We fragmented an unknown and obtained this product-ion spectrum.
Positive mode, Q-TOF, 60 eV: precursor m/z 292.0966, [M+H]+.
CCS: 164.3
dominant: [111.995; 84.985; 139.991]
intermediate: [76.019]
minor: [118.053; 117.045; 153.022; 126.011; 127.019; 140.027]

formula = C13H14ClN5O
rdbe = 9
smiles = O=C(c1ccncc1Cl)N1CCCC1Cn1ccnn1
